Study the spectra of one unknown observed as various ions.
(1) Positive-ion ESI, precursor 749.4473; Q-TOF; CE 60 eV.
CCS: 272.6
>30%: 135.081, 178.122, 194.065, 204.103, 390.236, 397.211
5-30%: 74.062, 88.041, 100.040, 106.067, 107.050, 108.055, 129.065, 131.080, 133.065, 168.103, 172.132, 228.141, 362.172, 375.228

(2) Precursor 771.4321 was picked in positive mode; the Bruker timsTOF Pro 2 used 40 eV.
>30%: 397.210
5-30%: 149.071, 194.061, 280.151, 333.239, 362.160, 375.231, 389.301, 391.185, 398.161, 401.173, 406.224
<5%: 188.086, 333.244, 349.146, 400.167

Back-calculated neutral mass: 374.2200 from 749.4473 as [2M+H]+, 374.2214 from 771.4321 as [2M+Na]+.
1. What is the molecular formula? C21H30N2O4
2. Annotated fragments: from the [2M+H]+ precursor, 204.103 C12H14NO2+, 168.103 C9H14NO2+, 135.081 C9H11O+, 106.067 C7H8N+, 100.040 C4H6NO2+
3. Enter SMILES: CCOc1ccc(C2CC2NC(=O)N2CCOC3(CCOCC3)CC2)cc1
